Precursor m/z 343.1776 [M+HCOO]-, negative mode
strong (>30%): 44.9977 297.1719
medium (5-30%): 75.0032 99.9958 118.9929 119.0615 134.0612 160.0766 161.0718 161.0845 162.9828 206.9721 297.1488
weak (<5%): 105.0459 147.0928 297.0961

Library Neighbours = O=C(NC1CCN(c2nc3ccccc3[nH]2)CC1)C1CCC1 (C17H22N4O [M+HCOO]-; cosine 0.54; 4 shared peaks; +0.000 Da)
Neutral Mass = 298.1794
Formula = C17H22N4O
Fragments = 297.1719 C17H21N4O-, 161.0845 C10H11NO-, 161.0718 C9H9N2O-, 160.0766 C10H10NO-, 147.0928 C9H11N2-, 134.0612 C8H8NO-, 119.0615 C7H7N2-, 99.9958 C7O-
Rdbe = 9
Smiles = CC(=O)Nc1cccc(C(C)NCc2cnc3n2CCC3)c1
Instrument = Orbitrap ID-X, MSn scans merged into one pseudo-MS2
Collision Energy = stepped or merged NCE 15/20/40/60
